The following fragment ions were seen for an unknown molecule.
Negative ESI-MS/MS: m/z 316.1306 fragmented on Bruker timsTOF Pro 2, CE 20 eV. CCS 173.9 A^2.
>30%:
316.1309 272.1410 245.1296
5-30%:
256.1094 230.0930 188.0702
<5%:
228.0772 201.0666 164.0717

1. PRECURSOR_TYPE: [M-H]-
2. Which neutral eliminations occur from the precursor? CO2 (carbon dioxide) to 272.1410
3. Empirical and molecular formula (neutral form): C16H19N3O4
4. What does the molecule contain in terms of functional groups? carboxylic acid; amide; benzene ring; pyrazole
5. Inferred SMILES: CCOc1ccc(C(=O)Nc2cnn(C(C)(C)C(=O)O)c2)cc1
